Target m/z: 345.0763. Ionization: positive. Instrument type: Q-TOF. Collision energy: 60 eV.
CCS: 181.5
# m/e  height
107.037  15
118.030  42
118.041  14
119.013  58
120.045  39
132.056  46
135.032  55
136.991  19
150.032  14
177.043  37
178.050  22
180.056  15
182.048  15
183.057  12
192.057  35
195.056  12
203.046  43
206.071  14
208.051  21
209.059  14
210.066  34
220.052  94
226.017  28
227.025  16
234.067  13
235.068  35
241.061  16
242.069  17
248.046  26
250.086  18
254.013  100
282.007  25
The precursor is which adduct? [M+H]+. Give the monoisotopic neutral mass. 344.0676. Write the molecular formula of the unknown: C16H13ClN4O3. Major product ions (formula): 282.007 C14H5ClN3O2+, 254.013 C13H5ClN3O+, 203.046 C10H7N2O3+. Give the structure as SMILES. COC(=O)c1ccc2c(=O)[nH]c(C(Cl)=Cc3cnn(C)c3)nc2c1.
